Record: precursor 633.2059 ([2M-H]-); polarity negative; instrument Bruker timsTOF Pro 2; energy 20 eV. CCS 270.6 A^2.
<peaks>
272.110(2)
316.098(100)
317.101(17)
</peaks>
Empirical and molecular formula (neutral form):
C17H16FNO4
Formula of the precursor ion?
C34H31F2N2O8-
